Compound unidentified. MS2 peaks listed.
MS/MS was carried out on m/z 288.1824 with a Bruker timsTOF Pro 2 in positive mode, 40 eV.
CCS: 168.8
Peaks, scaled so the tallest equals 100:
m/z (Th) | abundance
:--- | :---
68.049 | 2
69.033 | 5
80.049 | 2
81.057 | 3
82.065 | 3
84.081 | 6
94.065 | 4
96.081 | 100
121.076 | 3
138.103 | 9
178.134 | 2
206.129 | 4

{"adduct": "[M+H]+", "neutral_mass": "287.1746", "precursor_ion": "C15H22N5O+", "fragments": "138.103 C7H12N3+, 96.081 C6H10N+, 84.081 C5H10N+", "formula": "C15H21N5O", "rdbe": "8", "groups": "tertiary amine; pyrrolidine; pyrazole", "smiles": "Cc1cnn(CC2CCCN2Cc2noc(C3CC3)n2)c1"}
